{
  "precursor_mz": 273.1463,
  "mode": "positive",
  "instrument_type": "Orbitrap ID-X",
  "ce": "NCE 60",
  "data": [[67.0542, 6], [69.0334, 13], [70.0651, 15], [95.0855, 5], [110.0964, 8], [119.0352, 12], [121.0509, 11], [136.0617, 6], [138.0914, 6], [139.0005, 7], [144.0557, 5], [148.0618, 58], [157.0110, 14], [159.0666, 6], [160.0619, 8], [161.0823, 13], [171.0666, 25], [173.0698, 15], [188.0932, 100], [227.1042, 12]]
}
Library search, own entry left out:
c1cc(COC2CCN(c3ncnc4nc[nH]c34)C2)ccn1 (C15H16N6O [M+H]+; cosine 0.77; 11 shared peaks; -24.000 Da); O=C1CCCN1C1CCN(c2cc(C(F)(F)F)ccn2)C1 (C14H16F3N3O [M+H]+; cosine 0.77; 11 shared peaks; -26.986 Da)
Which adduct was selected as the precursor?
[M+H]+
Which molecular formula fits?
C13H16N6O
Precursor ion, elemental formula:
C13H17N6O+
Assign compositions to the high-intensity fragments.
188.0932 C9H10N5+; 171.0666 C9H7N4+; 161.0823 C8H9N4+; 148.0618 C6H6N5+; 70.0651 C4H8N+
Are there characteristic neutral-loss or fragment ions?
70.0651 = pyrrolinium (proline/pyrrolidine immonium)
2D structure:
O=C1CCCN1C1CCN(c2ncnc3nc[nH]c23)C1
